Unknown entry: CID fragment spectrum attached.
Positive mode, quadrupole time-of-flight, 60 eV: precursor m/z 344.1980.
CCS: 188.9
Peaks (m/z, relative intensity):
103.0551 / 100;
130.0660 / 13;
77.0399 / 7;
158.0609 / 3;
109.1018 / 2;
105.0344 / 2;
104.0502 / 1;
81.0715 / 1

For [M+H]+ the neutral molecule weighs 344.1980 - 1.0073 = 343.1907.
Mass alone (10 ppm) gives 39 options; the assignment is C19H25N3O3, error +3.3 ppm, RDBE 9.
Going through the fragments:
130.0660 C9H8N+, loss of C10H18N2O3
77.0399 C6H5+, loss of C13H21N3O3; phenyl
Explained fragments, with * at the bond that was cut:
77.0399 *c1ccccc1
The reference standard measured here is 1-[(2-phenyl-1,3-oxazol-4-yl)methyl]-3-(2,2,5,5-tetramethyloxolan-3-yl)urea, C19H25N3O3, CC1(C)CC(NC(=O)NCc2coc(-c3ccccc3)n2)C(C)(C)O1.
